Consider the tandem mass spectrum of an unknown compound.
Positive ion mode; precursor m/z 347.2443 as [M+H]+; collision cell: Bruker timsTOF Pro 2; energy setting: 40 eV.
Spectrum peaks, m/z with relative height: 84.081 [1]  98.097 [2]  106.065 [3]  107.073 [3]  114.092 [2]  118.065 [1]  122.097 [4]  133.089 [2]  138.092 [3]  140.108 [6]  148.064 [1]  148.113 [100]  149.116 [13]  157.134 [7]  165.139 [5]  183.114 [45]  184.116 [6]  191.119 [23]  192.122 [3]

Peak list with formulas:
191.119 C11H15N2O+, 183.114 C9H15N2O2+, 148.113 C10H14N+
Peak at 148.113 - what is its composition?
C10H14N+
Top-ranked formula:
C19H30N4O2
What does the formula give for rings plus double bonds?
7
Name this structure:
3-({hexahydro-1H-pyrrolo[2,1-c][1,4]oxazin-3-yl}methyl)-1-[2-methyl-1-(3-methylpyridin-2-yl)propyl]urea
Enter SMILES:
Cc1cccnc1C(NC(=O)NCC1CN2CCCC2CO1)C(C)C
